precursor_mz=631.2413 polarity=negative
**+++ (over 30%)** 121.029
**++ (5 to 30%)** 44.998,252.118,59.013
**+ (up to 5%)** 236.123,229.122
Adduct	[M+HCOO]-
Formula	C31H38O11
Smiles	CC(=O)OC1C(=O)C2(C)C(O)CC3OCC3(OC(C)=O)C2C(OC(=O)c2ccccc2)C2(O)CC(O)C(C)=C1C2(C)C
Name	Baccatin III
Instrument	Orbitrap ID-X
Collision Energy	NCE 60
